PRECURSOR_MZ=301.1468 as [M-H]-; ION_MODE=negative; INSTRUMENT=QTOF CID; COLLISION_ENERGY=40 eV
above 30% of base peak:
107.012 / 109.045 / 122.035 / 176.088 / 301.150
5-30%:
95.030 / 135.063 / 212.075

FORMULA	C16H19FN4O
RDBE	9
GROUPS	urea; benzene ring; pyrrolidine; pyrazole; aryl fluoride
SMILES	Cn1nccc1NC(=O)N1CCC(Cc2ccc(F)cc2)C1
